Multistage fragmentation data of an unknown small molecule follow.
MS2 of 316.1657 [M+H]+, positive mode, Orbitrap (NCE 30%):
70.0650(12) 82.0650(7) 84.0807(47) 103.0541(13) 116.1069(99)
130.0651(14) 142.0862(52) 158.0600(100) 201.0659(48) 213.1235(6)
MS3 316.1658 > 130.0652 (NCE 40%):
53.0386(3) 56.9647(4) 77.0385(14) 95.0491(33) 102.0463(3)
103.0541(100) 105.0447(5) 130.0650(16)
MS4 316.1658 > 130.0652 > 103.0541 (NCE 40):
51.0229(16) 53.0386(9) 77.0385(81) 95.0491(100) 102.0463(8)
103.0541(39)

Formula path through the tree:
C17H22N3O3+ -(C8H14N2O3)-> C9H8N+ -(CHN)-> C8H7+
Predicted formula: C17H21N3O3
SMILES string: COC1CCCN(C(=O)NCc2coc(-c3ccccc3)n2)C1
